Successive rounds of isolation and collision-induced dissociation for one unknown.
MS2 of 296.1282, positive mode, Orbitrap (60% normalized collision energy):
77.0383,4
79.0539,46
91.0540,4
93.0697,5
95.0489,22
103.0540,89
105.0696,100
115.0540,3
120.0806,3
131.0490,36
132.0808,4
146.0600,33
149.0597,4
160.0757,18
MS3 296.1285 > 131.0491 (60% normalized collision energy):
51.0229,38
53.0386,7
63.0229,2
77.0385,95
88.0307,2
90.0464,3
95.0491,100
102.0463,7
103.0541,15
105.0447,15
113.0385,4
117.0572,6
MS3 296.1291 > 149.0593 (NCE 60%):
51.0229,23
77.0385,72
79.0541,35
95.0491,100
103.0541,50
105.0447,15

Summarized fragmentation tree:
C18H18NO3+ -(C9H11NO2)-> C9H7O+
C18H18NO3+ -(C9H9NO)-> C9H9O2+
- Adduct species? [M+H]+
- Candidate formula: C18H17NO3
- What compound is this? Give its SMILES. O=C(O)c1ccc(CCNC(=O)C2Cc3ccccc32)cc1
